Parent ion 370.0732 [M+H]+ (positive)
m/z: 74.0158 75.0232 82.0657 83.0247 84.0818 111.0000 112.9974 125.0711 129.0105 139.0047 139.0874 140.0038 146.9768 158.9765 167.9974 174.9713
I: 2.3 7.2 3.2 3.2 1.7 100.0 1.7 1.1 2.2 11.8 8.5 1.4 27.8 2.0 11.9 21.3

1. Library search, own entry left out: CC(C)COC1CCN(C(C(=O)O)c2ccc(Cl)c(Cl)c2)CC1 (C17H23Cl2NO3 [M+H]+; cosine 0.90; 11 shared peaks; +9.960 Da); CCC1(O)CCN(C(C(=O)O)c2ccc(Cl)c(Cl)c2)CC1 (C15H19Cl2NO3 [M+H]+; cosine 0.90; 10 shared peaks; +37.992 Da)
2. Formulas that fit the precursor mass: C16H17Cl2N3O3 (+3.3 ppm), C15H16F5NS2 (+4.0 ppm), C11H14ClF6N3O2 (-5.3 ppm), C17H11F4NO4 (+9.5 ppm), C14H16Cl2F3N3O (+9.9 ppm); 142 CHNOPSFCl formulas within 10 ppm
3. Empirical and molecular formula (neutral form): C16H17Cl2N3O3
4. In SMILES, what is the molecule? Cc1noc(C2CCCN(C(C(=O)O)c3ccc(Cl)cc3Cl)C2)n1
5. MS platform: Bruker timsTOF Pro 2
6. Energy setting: 60 eV
7. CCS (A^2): 183.5
